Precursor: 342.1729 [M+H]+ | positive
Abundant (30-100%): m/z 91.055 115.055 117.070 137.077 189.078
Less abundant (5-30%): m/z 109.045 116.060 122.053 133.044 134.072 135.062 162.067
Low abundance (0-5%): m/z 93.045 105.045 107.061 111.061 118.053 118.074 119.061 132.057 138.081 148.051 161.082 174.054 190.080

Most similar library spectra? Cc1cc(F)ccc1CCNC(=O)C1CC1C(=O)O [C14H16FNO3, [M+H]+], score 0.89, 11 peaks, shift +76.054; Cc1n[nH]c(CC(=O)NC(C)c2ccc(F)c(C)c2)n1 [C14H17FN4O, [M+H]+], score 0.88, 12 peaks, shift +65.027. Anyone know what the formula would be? C18H20FN5O. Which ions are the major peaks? 189.078 C9H9N4O+; 137.077 C9H10F+; 135.062 C9H8F+; 109.045 C7H6F+; 91.055 C7H7+. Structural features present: amide, benzene ring, pyrazole, aryl fluoride. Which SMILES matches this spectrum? Cc1cc(F)ccc1C(C)NC(=O)c1c(C)nn(C)c1-n1cccn1. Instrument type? Bruker timsTOF Pro 2. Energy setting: 60 eV. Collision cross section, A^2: 180.7.
